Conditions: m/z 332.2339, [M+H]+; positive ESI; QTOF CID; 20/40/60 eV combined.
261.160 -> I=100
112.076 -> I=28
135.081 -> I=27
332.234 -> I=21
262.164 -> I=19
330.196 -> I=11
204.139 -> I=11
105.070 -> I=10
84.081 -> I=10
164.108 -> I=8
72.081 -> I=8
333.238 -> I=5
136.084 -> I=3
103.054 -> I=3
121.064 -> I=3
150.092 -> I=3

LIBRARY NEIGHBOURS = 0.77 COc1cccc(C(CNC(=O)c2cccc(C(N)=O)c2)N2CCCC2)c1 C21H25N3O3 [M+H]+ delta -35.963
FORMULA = C19H29N3O2
FRAGMENTS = 261.160 C15H21N2O2+, 204.139 C13H18NO+, 135.081 C9H11O+, 112.076 C6H10NO+, 105.070 C8H9+
DIAGNOSTIC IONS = 84.081 = tetrahydropyridinium (piperidine type)
RDBE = 7
SMILES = COc1ccccc1C(CNC1CCC(=O)N(C)C1)N1CCCC1
